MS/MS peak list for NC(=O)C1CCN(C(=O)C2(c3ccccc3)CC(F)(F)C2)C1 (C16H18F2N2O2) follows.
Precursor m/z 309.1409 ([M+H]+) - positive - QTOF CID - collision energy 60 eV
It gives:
77.0385 23 C6H5+
98.0609 2 C5H8NO+
103.0545 100 C8H7+
115.0550 4
116.0622 6 C9H8+
127.0546 66 C10H7+
145.0454 13 C7H7F2O+
146.0528 73 C10H7F+
147.0607 89 C10H8F+
167.0672 4 C10H9F2+
Collision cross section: 164.9
